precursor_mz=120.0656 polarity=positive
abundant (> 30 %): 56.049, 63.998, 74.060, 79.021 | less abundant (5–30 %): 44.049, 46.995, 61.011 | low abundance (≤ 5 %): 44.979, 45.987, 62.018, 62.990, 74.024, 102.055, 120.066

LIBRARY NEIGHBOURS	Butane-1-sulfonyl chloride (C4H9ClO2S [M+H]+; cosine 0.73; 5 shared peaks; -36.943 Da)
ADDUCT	[M+H]+
FORMULA	C4H9NO3
NEUTRAL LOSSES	CH2O2 (formic acid (or H2O + CO)) to 74.060
CLASS	Carboxylic acids and derivatives / Amino acids, peptides, and analogues
NP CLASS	Amino acids and Peptides > Small peptides
SMILES	C(N)(CCO)C(=O)O
NAME	L-homoserine
REPORTED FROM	Homo sapiens, Escherichia coli and others
INSTRUMENT	Orbitrap ID-X
COLLISION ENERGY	merged NCE 20/30/60
